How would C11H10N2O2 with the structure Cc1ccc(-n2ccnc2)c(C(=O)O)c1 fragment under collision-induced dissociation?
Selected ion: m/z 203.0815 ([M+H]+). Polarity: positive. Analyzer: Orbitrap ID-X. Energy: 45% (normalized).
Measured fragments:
faint (up to 5%): 105.0698; 116.0495; 156.0683 [C10H8N2+]; 159.0917 [C10H11N2+]; 176.0709
moderate (5 to 30%): 103.0542 [C8H7+]; 117.0573; 132.0809; 142.0527 [C9H6N2+]; 148.0757; 157.0762 [C10H9N2+]; 203.0817 [C11H11N2O2+]
intense (over 30%): 130.0652; 158.0601; 185.0712 [C11H9N2O+]
